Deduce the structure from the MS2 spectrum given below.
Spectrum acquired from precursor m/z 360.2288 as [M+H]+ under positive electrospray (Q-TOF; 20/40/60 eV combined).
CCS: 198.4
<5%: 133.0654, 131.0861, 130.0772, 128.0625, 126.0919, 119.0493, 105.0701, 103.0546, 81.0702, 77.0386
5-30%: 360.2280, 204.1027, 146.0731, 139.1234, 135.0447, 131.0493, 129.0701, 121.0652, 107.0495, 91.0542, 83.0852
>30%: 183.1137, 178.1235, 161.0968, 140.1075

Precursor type [M+H]+; M(neutral) = 360.2288 - 1.0073 = 359.2215 Da.
Of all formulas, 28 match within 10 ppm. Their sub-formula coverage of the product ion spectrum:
C13H29N9OS -0.2 ppm, 93%
C20H29N3O3 +1.8 ppm, 97%
C14H30N7O2P +4.6 ppm, 91%
C13H26FN9O2 +6.1 ppm, 91%
Scoring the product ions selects C20H29N3O3 (mass error +1.8 ppm, RDBE 8).
Fragments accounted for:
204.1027 C12H14NO2+, loss of C8H16N2O
183.1137 C9H15N2O2+, loss of C11H15NO
178.1235 C11H16NO+, loss of C9H14N2O2
161.0968 C11H13O+, loss of C9H17N3O2
140.1075 C8H14NO+, loss of C12H16N2O2
139.1234 C8H15N2+, loss of C12H15NO3
121.0652 C8H9O+, loss of C12H21N3O2
91.0542 C7H7+, loss of C13H23N3O3; benzyl/tropylium
83.0852 C6H11+, loss of C14H19N3O3
Cleavage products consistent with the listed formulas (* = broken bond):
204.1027 *C(=O)N1CCC(c2ccc(OC)cc2)C1
183.1137 *C(=O)NC1CCC(C(=O)NC)CC1
178.1235 *N1CCC(c2ccc(OC)cc2)C1
161.0968 *CCC(C*)c1ccc(OC)cc1
Note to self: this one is CNC(=O)C1CCC(NC(=O)N2CCC(c3ccc(OC)cc3)C2)CC1, C20H29N3O3.
